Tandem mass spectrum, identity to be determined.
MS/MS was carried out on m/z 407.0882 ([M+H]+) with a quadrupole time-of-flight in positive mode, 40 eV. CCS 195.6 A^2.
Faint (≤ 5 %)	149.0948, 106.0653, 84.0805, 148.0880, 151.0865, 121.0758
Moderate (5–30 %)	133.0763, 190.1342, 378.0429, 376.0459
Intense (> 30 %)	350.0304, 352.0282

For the [M+H]+ case the neutral comes to 407.0882 - 1.0073 = 406.0809 Da.
Elemental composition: C18H20BrFN4O, +1.2 ppm, RDBE 10.
With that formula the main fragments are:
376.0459 C17H16BrFN3O+, loss of methylamine (CH5N)
350.0304 C15H14BrFN3O+, loss of C3H7N
190.1342 C11H16N3+, loss of C7H5BrFNO
133.0763 C8H9N2+, loss of C10H12BrFN2O
84.0805 C5H10N+, loss of C13H11BrFN3O
The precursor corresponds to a C18H20BrFN4O species with structure CN1CCN(c2ccc(CNC(=O)c3cc(Br)ccc3F)cn2)CC1.
